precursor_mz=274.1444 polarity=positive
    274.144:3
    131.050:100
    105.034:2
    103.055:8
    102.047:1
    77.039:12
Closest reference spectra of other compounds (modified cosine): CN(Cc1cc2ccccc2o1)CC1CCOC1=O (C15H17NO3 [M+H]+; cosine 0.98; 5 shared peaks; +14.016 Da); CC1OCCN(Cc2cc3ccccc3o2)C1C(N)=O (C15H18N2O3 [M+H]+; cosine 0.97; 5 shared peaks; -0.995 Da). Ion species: [M+H]+. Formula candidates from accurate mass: C16H19NO3 (+2.3 ppm), C14H21F2NS (+3.1 ppm), C14H16FN5 (-6.8 ppm); 13 CHNOPSFCl formulas within 10 ppm. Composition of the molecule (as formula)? C16H19NO3. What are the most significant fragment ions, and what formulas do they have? 131.050 C9H7O+; 103.055 C8H7+; 77.039 C6H5+. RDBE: 8. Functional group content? carboxylic acid; tertiary amine; benzene ring; piperidine; furan. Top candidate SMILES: CC1CC(C(=O)O)CCN1Cc1cc2ccccc2o1. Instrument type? Bruker timsTOF Pro 2. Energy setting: 20/40/60 eV combined. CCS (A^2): 164.1.
